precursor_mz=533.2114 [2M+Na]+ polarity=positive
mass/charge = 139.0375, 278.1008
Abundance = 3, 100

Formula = C12H17NO5
Fragments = 278.1008 C12H17NNaO5+
Smiles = O=C(O)C1CC2OCCC2N1C(=O)C1CCCO1
Instrument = Bruker timsTOF Pro 2
Collision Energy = 40 eV
Ccs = 215.4
